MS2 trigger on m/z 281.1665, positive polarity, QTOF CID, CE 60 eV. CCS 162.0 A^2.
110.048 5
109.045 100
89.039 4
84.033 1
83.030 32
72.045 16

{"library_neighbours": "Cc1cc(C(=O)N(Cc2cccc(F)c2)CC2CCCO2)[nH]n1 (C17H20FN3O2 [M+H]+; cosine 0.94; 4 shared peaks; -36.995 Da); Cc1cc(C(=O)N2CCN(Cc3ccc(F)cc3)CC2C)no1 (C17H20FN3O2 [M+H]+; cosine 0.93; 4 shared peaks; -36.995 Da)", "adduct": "[M+H]+", "formula": "C15H21FN2O2", "fragments": "109.045 C7H6F+; 72.045 C3H6NO+", "groups": "urea; benzene ring; piperidine; aryl fluoride", "smiles": "CN(C)C(=O)N1CCC(OCc2ccc(F)cc2)CC1", "name": "4-[(4-fluorophenyl)methoxy]-N,N-dimethylpiperidine-1-carboxamide"}
